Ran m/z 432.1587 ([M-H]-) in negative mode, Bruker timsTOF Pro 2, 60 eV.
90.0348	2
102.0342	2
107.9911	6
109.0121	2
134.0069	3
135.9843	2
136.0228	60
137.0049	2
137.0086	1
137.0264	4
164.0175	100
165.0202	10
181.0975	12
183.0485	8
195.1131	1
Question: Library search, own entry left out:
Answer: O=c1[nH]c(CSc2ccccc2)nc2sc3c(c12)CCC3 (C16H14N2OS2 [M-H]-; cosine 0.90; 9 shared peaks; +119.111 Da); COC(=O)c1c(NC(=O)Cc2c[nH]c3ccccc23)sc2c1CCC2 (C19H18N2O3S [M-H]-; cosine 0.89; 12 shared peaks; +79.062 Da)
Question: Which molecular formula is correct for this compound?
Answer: C21H27N3O5S
Question: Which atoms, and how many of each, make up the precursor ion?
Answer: C21H26N3O5S-
Question: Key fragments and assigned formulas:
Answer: 181.0975 C9H13N2O2-, 164.0175 C8H6NOS-, 136.0228 C7H6NS-
Question: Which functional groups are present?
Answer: ester; amide; imide; urea; thiophene
Question: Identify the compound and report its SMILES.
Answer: CCOC(=O)c1c(NC(=O)CN2C(=O)NC3(CCC(C)CC3)C2=O)sc2c1CCC2
